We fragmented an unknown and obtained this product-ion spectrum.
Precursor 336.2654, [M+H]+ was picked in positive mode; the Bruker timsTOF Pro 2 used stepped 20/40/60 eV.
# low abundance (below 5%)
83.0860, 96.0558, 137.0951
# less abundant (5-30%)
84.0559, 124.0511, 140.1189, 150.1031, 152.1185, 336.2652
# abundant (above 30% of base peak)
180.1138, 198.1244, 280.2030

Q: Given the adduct [M+H]+, what is the neutral mass? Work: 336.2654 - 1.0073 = 335.2581 Da.
Mass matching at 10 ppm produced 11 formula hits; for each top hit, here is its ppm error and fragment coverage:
C12H33N9S +0.5 ppm, 67%
C17H38NO3P -2.4 ppm, 98%
C19H33N3O2 +2.5 ppm, 100%
C14H34ClN7 +5.1 ppm, 76%
C12H30FN9O +7.1 ppm, 69%
Parsimony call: C19H33N3O2 (+2.5 ppm, RDBE 5) beats C17H38NO3P, which covers the fragments equally but needs more heteroatom kinds.
Fragments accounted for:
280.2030 C15H26N3O2+, loss of butene (C4H8)
198.1244 C9H16N3O2+, loss of C10H18
180.1138 C9H14N3O+, loss of C10H20O
152.1185 C8H14N3+, loss of C11H20O2
150.1031 C8H12N3+, loss of C11H22O2
140.1189 C7H14N3+, loss of C12H20O2
83.0860 C6H11+, loss of C13H23N3O2
Fragment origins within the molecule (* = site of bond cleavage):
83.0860 *C1CCCCC1
Hit: 2-(cyclohexyloxy)-N-(1,3-di-tert-butyl-1H-pyrazol-5-yl)acetamide, C19H33N3O2, CC(C)(C)c1cc(NC(=O)COC2CCCCC2)n(C(C)(C)C)n1
